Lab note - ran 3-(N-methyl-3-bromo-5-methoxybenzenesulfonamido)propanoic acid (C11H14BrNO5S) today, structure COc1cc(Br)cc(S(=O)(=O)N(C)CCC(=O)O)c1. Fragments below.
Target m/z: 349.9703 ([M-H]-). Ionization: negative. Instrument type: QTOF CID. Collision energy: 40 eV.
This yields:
#peak_mz	I(rel) %	label
277.951	63	C8H9BrNO3S-
213.989	5
186.939	5
78.919	100	Br-
CCS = 164.3
